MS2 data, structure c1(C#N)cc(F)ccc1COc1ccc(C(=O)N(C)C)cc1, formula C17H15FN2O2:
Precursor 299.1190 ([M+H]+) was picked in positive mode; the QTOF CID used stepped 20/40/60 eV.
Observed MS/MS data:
m/z=72.045 | height=0.10; m/z=92.026 | height=0.04; m/z=93.034 | height=0.07; m/z=94.065 | height=0.04; m/z=107.030 | height=0.15; m/z=108.081 | height=0.04; m/z=110.061 | height=0.03; m/z=121.028 | height=0.04; m/z=134.040 | height=0.80; m/z=136.076 | height=0.03; m/z=137.084 | height=0.13; m/z=165.079 | height=0.16; m/z=198.073 | height=0.03; m/z=226.067 | height=0.05; m/z=254.062 | height=0.51; m/z=299.120 | height=1.00
Collision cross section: 164.7
